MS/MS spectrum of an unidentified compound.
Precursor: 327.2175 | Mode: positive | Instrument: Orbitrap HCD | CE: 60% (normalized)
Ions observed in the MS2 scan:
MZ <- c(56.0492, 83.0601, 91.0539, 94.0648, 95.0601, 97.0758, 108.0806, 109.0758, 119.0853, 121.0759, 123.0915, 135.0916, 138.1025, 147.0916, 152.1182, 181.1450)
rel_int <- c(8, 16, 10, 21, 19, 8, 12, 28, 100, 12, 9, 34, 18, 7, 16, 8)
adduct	[M+H]+
formula	C19H26N4O
smiles	CCc1cccc(CC(=O)NCC2CNCC2c2cncn2C)c1
